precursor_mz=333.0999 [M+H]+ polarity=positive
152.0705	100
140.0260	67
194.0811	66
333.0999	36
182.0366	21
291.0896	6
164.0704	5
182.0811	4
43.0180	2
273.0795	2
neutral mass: 332.0928
formula: C17H17ClN2O3
fragments: 291.0896 C15H16ClN2O2+, 182.0366 C9H9ClNO+, 164.0704 C9H10NO2+, 152.0705 C8H10NO2+, 140.0260 C7H7ClN+
name: N-(3-Chloro-phenyl)-N-(1,3-dioxo-1,3,3a,4,7,7a-hexahydro-isoindol-2-ylmethyl)-acetamide
smiles: c1cc(Cl)cc(N(CN2C(=O)C3CC=CCC3C2=O)C(C)=O)c1
instrument: Orbitrap ID-X
collision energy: 15% (normalized)
